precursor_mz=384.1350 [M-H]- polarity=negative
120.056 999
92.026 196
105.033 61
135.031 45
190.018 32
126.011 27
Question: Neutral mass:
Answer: 385.1418
Question: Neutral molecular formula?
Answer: C18H20ClN7O
Question: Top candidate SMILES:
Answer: CCCc1nc(C(=O)NC2(c3nnc[nH]3)CCC2)nn1-c1ccccc1Cl
Question: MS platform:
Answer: Bruker timsTOF Pro 2
Question: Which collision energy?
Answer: 60 eV
Question: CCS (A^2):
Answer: 204.3
